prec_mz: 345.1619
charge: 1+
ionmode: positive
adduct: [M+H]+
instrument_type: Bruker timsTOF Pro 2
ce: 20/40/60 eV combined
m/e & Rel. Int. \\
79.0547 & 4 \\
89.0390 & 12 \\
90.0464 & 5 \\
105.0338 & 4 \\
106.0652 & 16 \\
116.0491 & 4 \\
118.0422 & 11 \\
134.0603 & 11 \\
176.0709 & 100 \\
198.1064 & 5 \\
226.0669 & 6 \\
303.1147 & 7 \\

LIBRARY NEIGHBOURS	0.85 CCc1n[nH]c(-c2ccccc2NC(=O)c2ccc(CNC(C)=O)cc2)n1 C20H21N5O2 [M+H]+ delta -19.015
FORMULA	C19H21FN2O3
FRAGMENTS	303.1147 C16H16FN2O3+; 176.0709 C10H10NO2+; 134.0603 C8H8NO+; 106.0652 C7H8N+; 89.0390 C7H5+
NEUTRAL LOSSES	C3H6 (propene) to 303.1147
DIAGNOSTIC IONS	105.0338 = benzoyl
SMILES	C(=O)(Nc1cc(F)ccc1OC(C)C)c1ccc(CNC(C)=O)cc1
